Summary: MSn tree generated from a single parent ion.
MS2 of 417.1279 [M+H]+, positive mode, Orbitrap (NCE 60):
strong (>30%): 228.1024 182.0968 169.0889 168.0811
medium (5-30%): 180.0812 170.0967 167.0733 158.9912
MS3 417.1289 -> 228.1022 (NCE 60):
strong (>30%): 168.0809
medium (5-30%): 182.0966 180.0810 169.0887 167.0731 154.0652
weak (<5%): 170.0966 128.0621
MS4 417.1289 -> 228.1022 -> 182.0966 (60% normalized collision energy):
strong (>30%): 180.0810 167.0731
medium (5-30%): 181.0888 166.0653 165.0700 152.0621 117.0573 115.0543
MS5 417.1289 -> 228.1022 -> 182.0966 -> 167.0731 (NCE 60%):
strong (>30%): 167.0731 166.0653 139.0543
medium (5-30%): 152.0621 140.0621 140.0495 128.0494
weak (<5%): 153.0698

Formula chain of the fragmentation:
C21H22FN2O4S+ -(C7H8FNO2S)-> C14H14NO2+ -(CH2O2)-> C13H12N+ -(CH3)-> C12H9N+
Formula: C21H21FN2O4S
Smiles: CN(C1CCc2c(c3ccccc3n2CC(=O)O)C1)S(=O)(=O)c1ccc(F)cc1
